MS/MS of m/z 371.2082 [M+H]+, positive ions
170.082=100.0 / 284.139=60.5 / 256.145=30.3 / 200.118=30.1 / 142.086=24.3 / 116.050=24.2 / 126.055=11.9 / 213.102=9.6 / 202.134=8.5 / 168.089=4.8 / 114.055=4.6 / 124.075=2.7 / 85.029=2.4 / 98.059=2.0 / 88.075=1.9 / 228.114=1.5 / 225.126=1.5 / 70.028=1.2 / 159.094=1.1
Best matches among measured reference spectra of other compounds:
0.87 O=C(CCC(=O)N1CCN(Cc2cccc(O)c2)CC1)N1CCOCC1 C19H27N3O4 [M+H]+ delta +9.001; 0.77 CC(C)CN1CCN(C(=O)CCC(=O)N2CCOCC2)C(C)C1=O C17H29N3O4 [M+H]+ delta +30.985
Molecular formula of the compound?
C20H26N4O3
Peak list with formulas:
284.139 C16H18N3O2+; 256.145 C15H18N3O+; 213.102 C13H13N2O+; 200.118 C12H14N3+; 170.082 C8H12NO3+; 142.086 C7H12NO2+; 126.055 C6H8NO2+; 116.050 C8H6N+
Annotated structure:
N#Cc1ccc(CN2CCN(C(=O)CCC(=O)N3CCOCC3)CC2)cc1
Which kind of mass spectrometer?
Bruker timsTOF Pro 2
Energy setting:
40 eV
CCS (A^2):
190.5
